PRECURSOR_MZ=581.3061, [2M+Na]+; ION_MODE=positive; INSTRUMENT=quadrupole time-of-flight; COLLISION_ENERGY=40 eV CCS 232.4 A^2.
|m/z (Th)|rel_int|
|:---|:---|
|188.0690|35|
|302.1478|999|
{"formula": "C14H21N3O3", "fragments": "302.1478 C14H21N3NaO3+; 188.0690 C9H11NNaO2+", "smiles": "COc1cccc(NC(=O)CN(CC(N)=O)C(C)C)c1", "name": "2-({[(3-methoxyphenyl)carbamoyl]methyl}(propan-2-yl)amino)acetamide"}
